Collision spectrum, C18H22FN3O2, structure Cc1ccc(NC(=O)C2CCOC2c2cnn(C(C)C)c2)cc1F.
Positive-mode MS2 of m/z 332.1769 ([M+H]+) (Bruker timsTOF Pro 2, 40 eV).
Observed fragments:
{"peaks": [[81.0476, 19], [94.0655, 29, "C6H8N+"], [109.0761, 6, "C6H9N2+"], [119.0608, 9, "C7H7N2+"], [121.0766, 100, "C7H9N2+"], [124.0560, 42, "C7H7FN+"], [126.0718, 14, "C7H9FN+"], [139.0871, 66, "C7H11N2O+"], [152.0511, 32, "C8H7FNO+"], [194.0979, 6, "C11H13FNO+"], [204.0912, 44], [272.1206, 5, "C15H15FN3O+"], [290.1312, 21, "C15H17FN3O2+"]]}
